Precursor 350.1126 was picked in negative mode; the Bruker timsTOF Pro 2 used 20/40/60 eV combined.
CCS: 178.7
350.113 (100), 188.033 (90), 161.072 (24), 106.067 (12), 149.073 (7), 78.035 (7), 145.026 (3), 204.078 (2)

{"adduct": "[M-H]-", "candidate_formulas": "C17H16F3N3O2 (+1.2 ppm), C15H13N9O2 (+1.9 ppm), C20H18FN3S (-1.9 ppm), C14H20F3N3O2S (-8.4 ppm), C8H20ClF2N7O4 (-9.9 ppm); 78 CHNOPSFCl formulas within 10 ppm", "formula": "C17H16F3N3O2", "fragments": "188.033 C8H5F3NO-, 161.072 C9H9N2O-, 106.067 C7H8N-", "rdbe": "10", "smiles": "O=C(CCNC(=O)c1ccc(C(F)(F)F)cc1)NCc1cccnc1"}
